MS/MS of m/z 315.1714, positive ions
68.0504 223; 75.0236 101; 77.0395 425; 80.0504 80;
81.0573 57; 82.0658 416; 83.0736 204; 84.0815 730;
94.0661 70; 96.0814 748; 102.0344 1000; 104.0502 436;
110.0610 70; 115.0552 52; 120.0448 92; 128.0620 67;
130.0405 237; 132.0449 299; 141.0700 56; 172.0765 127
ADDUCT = [M+H]+
NEUTRAL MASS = 314.1630
CANDIDATE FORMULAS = C12H28Cl2N4O (+0.3 ppm), C18H22N2O3 (+3.4 ppm), C12H23N6O2P (+6.7 ppm), C13H22F4N2O2 (+7.6 ppm), C15H23F5O (-8.9 ppm); 36 CHNOPSFCl formulas within 10 ppm
FORMULA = C18H22N2O3
PRECURSOR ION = C18H23N2O3+
GROUPS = amide; nitrile; benzene ring; piperidine
SMILES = C(Oc1ccccc1C#N)C(=O)N1CCCC(OCC2CC2)C1
INSTRUMENT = Bruker timsTOF Pro 2
COLLISION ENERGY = 60 eV
CCS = 174.0
